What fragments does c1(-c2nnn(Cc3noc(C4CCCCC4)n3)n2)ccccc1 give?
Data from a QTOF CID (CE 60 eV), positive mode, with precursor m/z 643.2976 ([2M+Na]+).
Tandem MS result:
strong (>30%): 131.061 104.050
medium (5-30%): 305.137 174.090 333.144 126.031 278.126 77.039 195.067
Ion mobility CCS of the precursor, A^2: 249.5
